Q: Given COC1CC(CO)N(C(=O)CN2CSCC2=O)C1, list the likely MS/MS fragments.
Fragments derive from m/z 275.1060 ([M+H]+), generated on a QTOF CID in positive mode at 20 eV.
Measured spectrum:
dominant (>30%): [116.0170 [C4H6NOS+], 132.1024 [C6H14NO2+], 144.0119 [C5H6NO2S+], 257.0963 [C11H17N2O3S+]]
intermediate (5-30%): [88.0223 [C3H6NS+], 114.0919 [C6H12NO+], 275.1071 [C11H19N2O4S+]]
minor (<5%): [82.0660 [C5H8N+], 100.0764 [C5H10NO+], 201.1238 [C9H17N2O3+]]
Collision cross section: 159.1
